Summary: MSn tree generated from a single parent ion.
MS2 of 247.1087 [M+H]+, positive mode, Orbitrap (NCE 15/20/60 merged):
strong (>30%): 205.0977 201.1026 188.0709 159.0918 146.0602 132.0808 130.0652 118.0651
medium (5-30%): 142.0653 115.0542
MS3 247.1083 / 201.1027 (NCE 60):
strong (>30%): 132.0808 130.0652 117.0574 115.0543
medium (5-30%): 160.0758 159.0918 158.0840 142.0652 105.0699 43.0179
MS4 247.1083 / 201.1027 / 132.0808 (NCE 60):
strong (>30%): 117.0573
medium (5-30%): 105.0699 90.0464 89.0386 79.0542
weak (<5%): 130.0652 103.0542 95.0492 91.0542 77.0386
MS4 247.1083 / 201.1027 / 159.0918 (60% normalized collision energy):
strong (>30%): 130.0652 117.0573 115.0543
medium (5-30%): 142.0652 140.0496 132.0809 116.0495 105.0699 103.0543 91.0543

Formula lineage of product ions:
C13H15N2O3+, minus CH2O2 gives C12H13N2O+, minus C3H3NO gives C9H10N+
C13H15N2O3+, minus CH2O2 gives C12H13N2O+, minus C2H2O gives C10H11N2+
1. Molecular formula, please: C13H14N2O3
2. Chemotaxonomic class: Organic acids and derivatives > Carboxylic acids and derivatives > Amino acids, peptides, and analogues
3. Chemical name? N-Acetyl-L-tryptophan
4. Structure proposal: CC(=O)NC(Cc1c[nH]c2ccccc12)C(=O)O
